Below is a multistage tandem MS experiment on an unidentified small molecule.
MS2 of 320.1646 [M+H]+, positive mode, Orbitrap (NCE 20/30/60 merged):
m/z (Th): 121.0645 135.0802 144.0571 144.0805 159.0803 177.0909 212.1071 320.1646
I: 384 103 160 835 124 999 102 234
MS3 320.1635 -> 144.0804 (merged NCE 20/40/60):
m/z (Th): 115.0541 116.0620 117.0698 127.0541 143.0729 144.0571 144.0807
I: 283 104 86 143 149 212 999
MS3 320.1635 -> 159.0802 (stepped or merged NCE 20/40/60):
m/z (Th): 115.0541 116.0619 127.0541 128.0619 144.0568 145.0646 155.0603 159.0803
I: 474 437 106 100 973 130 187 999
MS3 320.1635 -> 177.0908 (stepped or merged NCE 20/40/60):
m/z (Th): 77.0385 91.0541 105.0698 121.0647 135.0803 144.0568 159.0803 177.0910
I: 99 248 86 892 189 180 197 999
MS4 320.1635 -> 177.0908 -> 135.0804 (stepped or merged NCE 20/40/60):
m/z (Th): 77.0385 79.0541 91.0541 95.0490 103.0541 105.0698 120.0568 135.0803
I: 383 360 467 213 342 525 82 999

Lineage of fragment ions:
C21H22NO2+ -(C11H12O2)-> C10H10N+
C21H22NO2+ -(C10H11NO)-> C11H11O+
C21H22NO2+ -(C10H9N)-> C11H13O2+ -(C2H2O)-> C9H11O+
Formula	C21H21NO2
Smiles	COc1ccc(CCCC(=O)Nc2ccc3ccccc3c2)cc1
Name	4-(4-methoxyphenyl)-N-(naphthalen-2-yl)butanamide
